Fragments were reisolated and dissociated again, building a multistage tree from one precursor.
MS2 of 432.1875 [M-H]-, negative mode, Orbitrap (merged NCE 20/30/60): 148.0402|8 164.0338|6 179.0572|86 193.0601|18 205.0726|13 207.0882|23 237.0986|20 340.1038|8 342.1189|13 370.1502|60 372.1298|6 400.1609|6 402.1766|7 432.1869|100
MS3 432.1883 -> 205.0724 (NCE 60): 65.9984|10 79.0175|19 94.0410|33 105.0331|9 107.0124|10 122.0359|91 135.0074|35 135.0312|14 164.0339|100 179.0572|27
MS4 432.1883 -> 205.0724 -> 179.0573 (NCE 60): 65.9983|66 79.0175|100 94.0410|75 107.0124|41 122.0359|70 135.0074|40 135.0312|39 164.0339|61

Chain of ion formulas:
C20H26N5O6- -(C11H17NO4)-> C9H9N4O2- -(C2H2)-> C7H7N4O2-
FORMULA	C20H27N5O6
SMILES	COc1cc(C(CO)Nc2nc3c(c(=O)n(C)c(=O)n3C)n2CCOC)ccc1OC
NAME	Sdz mks 492
